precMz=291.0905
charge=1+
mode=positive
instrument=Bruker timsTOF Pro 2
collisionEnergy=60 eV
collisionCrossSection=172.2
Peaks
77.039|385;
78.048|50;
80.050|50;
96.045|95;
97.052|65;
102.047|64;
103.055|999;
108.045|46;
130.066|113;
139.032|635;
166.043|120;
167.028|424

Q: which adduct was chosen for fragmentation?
[M+H]+
Formulas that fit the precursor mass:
C15H15ClN2O2 (+3.5 ppm), C12H19Cl2F3 (+5.6 ppm), C9H16F2O8 (+6.5 ppm); 48 CHNOPSFCl formulas within 10 ppm
Deduce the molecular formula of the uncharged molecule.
C15H15ClN2O2
Peak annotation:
167.028 C9H8ClO+; 139.032 C8H8Cl+; 103.055 C8H7+
What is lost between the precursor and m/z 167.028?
C6H8N2O
Detected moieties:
amide, benzene ring, pyridine, aryl chloride
Give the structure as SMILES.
Cc1cc(Cl)c(C(=O)Nc2c[nH]c(=O)c(C)c2)cc1C
